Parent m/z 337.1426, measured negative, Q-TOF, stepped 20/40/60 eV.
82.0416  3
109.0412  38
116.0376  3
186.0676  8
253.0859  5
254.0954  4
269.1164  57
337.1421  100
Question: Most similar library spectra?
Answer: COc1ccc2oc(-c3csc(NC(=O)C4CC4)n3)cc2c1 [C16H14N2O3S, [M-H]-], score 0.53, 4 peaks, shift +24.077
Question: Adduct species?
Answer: [M-H]-
Question: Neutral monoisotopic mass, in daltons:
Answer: 338.1491
Question: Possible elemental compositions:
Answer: C17H18N6O2 (+2.2 ppm), C21H22O4 (-5.7 ppm), C14H22N6O2S (-7.7 ppm), C11H23ClN6O4 (+8.7 ppm); 55 CHNOPSFCl formulas within 10 ppm
Question: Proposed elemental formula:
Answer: C17H18N6O2
Question: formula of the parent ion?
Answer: C17H17N6O2-
Question: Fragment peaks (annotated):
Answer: 269.1164 C13H13N6O-; 254.0954 C14H12N3O2-; 253.0859 C12H9N6O-; 186.0676 C10H8N3O-; 109.0412 C5H5N2O-
Question: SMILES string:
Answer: CC(NC(=O)c1cccc(-c2noc(C3CC3)n2)c1)c1ncnn1C
